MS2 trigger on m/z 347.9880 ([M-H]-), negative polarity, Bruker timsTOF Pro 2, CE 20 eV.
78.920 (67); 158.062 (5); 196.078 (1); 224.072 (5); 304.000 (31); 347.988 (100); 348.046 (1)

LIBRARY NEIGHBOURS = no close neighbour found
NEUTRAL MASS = 348.9950
FORMULA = C15H12BrNO4
FRAGMENTS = 304.000 C14H11BrNO2-; 224.072 C14H10NO2-; 78.920 Br-
SMILES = O=C(O)C1Cc2ccccc2CN1C(=O)c1coc(Br)c1
